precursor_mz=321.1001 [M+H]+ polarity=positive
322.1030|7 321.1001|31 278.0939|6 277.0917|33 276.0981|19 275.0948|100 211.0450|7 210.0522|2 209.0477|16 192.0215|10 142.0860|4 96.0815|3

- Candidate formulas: C16H17ClN2O3 (+0.2 ppm), C8H19Cl2FN6O2 (-0.7 ppm), C9H13F5N4O3 (+6.4 ppm); 74 CHNOPSFCl formulas within 10 ppm
- Neutral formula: C16H17ClN2O3
- Does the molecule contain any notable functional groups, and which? carboxylic acid; secondary amine; benzene ring; aryl chloride
- Structure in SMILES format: O=C(O)C1(NCc2cc(-c3ccc(Cl)cc3)no2)CCCC1
- Putative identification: 1-({[3-(4-chlorophenyl)-1,2-oxazol-5-yl]methyl}amino)cyclopentane-1-carboxylic acid
- MS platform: Bruker timsTOF Pro 2
- Collision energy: 20 eV
- Collision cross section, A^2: 182.8
